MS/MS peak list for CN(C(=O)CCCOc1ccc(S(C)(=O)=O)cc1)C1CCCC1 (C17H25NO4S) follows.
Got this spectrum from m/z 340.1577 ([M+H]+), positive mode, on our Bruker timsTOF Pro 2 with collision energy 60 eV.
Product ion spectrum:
DOMINANT (30-100%): 100.0766. INTERMEDIATE (5-30%): 69.0699	82.0654	91.0550	94.0418	119.0503	133.0646. MINOR (0-5%): 69.0336	105.0706	107.0479	134.0747.
CCS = 191.7
